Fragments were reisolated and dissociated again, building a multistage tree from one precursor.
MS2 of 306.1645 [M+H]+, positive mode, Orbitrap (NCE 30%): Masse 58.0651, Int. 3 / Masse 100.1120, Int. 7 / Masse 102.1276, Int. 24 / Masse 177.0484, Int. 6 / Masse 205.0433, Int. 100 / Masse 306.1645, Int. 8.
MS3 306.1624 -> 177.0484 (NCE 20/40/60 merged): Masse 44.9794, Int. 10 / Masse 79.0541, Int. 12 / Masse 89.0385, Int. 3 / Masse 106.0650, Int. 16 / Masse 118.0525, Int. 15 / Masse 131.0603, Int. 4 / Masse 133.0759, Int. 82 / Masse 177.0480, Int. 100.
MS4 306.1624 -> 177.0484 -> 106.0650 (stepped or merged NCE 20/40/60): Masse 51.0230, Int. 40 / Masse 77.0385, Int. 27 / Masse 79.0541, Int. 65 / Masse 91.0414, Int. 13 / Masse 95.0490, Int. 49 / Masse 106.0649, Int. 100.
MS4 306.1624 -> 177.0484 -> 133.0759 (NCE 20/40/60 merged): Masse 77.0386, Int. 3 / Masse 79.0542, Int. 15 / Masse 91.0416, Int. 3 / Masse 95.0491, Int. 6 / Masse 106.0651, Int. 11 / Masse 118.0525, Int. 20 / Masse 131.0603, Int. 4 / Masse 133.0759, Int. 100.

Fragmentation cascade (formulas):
C16H24N3OS+ -(C7H15NO)-> C9H9N2S+ -(C2HNS)-> C7H8N+
C16H24N3OS+ -(C7H15NO)-> C9H9N2S+ -(CS)-> C8H9N2+
Formula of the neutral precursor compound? C16H23N3OS. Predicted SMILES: Cc1ccc2nc(SCC(=O)N(C(C)C)C(C)C)[nH]c2c1.
